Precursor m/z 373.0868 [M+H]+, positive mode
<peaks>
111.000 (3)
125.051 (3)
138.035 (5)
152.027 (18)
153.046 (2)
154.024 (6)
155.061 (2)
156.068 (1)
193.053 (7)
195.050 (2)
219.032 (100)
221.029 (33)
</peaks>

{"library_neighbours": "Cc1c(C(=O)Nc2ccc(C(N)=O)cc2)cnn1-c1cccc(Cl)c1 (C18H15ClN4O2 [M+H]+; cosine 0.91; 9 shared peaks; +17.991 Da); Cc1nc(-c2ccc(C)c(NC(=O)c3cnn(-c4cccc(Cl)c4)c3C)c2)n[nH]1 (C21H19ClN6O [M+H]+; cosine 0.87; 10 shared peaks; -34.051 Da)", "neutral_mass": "372.0789", "formula": "C18H14ClFN4O2", "rdbe": "13", "smiles": "c1(C)c(C(=O)Nc2ccc(C(N)=O)cc2F)cnn1-c1cccc(Cl)c1", "instrument": "Bruker timsTOF Pro 2", "collision_energy": "40 eV", "ccs": "194.7"}
